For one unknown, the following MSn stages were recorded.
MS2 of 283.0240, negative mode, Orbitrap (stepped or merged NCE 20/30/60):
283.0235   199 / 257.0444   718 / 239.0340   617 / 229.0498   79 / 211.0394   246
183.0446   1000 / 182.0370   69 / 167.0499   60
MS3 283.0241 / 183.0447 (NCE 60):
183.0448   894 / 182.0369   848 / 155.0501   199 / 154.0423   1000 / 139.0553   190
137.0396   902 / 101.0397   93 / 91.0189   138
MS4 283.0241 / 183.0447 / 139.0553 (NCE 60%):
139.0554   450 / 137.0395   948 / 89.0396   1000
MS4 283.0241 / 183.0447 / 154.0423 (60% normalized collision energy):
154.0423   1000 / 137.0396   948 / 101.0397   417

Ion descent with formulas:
C15H7O6-, minus C3O4 gives C12H7O2-, minus CO2 gives C11H7-
C15H7O6-, minus C3O4 gives C12H7O2-, minus CHO gives C11H6O-
1. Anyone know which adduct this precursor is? [M-H]-
2. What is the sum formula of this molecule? C15H8O6
3. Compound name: Rhein
4. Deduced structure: c12c(O)cccc1C(=O)c1cc(C(=O)O)cc(O)c1C2=O
5. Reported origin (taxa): Rheum palmatum, Rheum australe, Hemerocallis fulva, Cassia javanica, among others
